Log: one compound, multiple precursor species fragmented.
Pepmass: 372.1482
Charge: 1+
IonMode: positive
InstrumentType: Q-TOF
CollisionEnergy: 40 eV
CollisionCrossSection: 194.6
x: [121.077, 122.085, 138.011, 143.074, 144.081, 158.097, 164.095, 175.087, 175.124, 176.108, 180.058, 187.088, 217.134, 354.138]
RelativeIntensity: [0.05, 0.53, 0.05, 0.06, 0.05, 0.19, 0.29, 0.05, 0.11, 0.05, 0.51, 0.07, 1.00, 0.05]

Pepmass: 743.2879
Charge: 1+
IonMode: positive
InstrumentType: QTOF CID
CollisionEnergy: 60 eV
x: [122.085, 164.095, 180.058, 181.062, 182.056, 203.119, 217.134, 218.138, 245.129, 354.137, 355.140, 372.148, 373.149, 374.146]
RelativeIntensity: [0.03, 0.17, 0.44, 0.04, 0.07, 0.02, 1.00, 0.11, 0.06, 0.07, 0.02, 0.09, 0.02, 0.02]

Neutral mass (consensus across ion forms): 371.1409 from 372.1482 as [M+H]+; 371.1403 from 743.2879 as [2M+H]+
Q: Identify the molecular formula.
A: C20H22ClN3O2
Q: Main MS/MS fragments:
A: from the [2M+H]+ precursor, 372.148 C20H23ClN3O2+; 354.137 C20H21ClN3O+; 245.129 C14H17N2O2+; 217.134 C13H17N2O+; 180.058 C10H11ClN+
Q: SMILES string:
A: Clc1ccccc1N1CCCC(Nc2ccc(NC(C)=O)c(C)c2)C1=O
